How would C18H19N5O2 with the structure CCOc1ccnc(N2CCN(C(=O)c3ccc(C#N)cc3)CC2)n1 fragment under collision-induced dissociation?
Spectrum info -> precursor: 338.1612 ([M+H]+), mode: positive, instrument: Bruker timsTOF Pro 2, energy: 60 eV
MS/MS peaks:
S (above 30% of base peak): 102.035 [C7H4N+], 130.030 [C8H4NO+]
M (5-30%): 75.024 [C6H3+], 130.041 [C7H4N3+]
W (below 5%): 74.017 [C6H2+], 95.025 [C4H3N2O+], 120.046 [C7H6NO+]
CCS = 186.2
